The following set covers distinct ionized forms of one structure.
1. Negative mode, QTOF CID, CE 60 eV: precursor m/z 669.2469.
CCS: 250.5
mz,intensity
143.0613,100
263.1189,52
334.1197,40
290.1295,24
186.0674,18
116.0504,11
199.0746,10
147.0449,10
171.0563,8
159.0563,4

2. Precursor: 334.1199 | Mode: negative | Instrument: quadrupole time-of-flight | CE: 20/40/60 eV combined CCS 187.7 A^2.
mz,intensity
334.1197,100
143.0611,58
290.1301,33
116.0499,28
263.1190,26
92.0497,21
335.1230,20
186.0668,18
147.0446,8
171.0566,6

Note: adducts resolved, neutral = 335.1271 from 669.2469 as [2M-H]-; 335.1272 from 334.1199 as [M-H]-.
1. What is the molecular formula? C19H17N3O3
2. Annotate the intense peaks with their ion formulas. from the [2M-H]- precursor, 334.1197 C19H16N3O3-, 290.1295 C18H16N3O-, 186.0674 C10H8N3O-, 143.0613 C9H7N2-, 116.0504 C8H6N-
3. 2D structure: O=C(NC(Cc1ccccc1)C(=O)O)c1cnn(-c2ccccc2)c1
